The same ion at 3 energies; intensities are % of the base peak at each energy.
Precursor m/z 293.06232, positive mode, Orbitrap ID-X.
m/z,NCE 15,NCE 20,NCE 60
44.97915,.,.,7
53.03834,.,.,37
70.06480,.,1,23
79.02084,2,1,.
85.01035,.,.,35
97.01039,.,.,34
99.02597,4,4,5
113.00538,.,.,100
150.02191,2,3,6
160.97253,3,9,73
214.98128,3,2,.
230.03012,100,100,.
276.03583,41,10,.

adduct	[M+NH4]+
fragments	276.03583 C10H14NO4S2+, 230.03012 C9H12NO2S2+, 160.97253 C5H5O2S2+, 97.01039 C5H5S+, 85.01035 C4H5S+, 70.06480 C4H8N+, 53.03834 C4H5+
formula	C10H13NO4S2
smiles	Cc1ccc(S(=O)(=O)N2CCCC2C(=O)O)s1
